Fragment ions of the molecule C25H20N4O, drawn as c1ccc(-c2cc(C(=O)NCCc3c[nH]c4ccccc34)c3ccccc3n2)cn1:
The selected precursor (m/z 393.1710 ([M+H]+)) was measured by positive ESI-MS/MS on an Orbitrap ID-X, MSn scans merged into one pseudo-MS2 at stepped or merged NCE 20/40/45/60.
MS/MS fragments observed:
strong (>30%): 144.0807 205.0759 393.1712
medium (5-30%): 115.0542 117.0698 143.0729 233.0710 250.0973
